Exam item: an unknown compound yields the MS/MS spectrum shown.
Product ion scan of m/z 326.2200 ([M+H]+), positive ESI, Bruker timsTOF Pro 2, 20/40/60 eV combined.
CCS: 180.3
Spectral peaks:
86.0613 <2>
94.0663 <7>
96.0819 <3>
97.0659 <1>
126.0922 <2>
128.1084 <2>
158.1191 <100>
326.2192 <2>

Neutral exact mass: 325.2114
Annotated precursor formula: C15H28N5O3+
Assign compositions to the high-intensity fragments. 158.1191 C8H16NO2+; 94.0663 C6H8N+
The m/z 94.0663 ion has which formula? C6H8N+
Which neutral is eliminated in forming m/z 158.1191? C7H12N4O
Which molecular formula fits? C15H27N5O3
Rings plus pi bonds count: 5
Substructures: methoxy; tertiary amine; pyrrolidine
Propose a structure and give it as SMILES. COCC1CC(OC)CN1Cc1nnnn1CC1CCOCC1
